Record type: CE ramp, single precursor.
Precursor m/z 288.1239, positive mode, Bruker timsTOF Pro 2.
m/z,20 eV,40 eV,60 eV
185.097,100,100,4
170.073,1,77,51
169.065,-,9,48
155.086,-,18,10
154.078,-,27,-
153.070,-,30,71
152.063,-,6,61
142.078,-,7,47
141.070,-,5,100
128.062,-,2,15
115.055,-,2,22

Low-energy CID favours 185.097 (C13H13O+), whereas high-energy CID favours 141.070 (C11H9+).
adduct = [M+H]+
fragments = 185.097 C13H13O+, 170.073 C12H10O+, 169.065 C12H9O+, 155.086 C12H11+, 154.078 C12H10+, 153.070 C12H9+, 152.063 C12H8+, 142.078 C11H10+
formula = C16H17NO4
name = 2-[(2S)-2-(6-methoxynaphthalen-2-yl)propanamido]acetic acid
smiles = COc1ccc2cc(C(C)C(=O)NCC(=O)O)ccc2c1
